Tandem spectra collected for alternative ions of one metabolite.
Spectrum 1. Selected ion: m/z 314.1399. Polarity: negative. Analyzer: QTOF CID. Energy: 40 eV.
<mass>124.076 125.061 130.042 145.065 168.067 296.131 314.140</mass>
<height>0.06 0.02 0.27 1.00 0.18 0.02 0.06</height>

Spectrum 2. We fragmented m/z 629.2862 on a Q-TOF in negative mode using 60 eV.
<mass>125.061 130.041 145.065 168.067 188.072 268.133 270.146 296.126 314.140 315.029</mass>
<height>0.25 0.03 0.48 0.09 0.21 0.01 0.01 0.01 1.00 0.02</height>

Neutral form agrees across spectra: 315.1472 from 314.1399 as [M-H]-, 315.1467 from 629.2862 as [2M-H]-.
What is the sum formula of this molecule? C18H21NO4. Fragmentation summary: from the [2M-H]- precursor, 314.140 C18H20NO4-; 188.072 C11H10NO2-; 168.067 C8H10NO3-; 145.065 C10H9O-; 125.061 C7H9O2-. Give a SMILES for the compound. CCc1ccc2occ(C(=O)NC3CCC(C(=O)O)CC3)c2c1.
